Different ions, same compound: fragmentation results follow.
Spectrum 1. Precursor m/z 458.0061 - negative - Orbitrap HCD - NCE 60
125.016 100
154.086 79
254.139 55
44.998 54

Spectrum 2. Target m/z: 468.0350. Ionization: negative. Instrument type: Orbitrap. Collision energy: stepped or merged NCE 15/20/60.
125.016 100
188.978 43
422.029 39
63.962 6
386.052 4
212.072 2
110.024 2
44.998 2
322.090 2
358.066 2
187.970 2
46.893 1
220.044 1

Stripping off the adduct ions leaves 423.0367 from 458.0061 as [M+Cl]-; 423.0368 from 468.0350 as [M+HCOO]-.
Formula	C19H18ClNO4S2
Fragments	from the [M+HCOO]- precursor, 422.029 C19H17ClNO4S2-, 386.052 C19H16NO4S2-, 188.978 C7H6ClO2S-, 125.016 C7H6Cl-, 63.962 O2S-
Smiles	O=C(NCCc1cccs1)c1ccc(CS(=O)(=O)Cc2ccccc2Cl)o1
